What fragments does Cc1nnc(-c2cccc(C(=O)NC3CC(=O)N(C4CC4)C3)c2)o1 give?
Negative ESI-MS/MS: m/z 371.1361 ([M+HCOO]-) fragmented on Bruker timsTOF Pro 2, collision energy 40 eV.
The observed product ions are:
66.035;4% / 102.033;4% / 122.062;9% / 127.029;3% / 145.040;8% / 159.056;100% / 184.049;9% / 184.052;24% / 202.062;84% / 203.058;3% / 242.093;6% / 266.095;5% / 268.109;47% / 325.130;70% / 326.142;4%
